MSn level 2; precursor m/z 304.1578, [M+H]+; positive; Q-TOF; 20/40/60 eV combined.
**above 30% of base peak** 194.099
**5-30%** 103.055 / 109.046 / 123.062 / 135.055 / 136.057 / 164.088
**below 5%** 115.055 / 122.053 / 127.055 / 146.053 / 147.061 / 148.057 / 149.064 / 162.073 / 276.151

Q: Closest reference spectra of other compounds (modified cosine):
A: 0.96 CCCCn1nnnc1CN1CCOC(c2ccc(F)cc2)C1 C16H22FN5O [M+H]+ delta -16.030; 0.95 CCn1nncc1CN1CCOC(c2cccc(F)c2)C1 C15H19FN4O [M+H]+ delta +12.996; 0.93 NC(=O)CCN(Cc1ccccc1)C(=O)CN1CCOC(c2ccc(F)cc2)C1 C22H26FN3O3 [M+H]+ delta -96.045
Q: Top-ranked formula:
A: C15H18FN5O
Q: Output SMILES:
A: Fc1ccc(C2CN(Cc3nnnn3C3CC3)CCO2)cc1
Q: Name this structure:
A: 4-[(1-cyclopropyl-1H-1,2,3,4-tetrazol-5-yl)methyl]-2-(4-fluorophenyl)morpholine
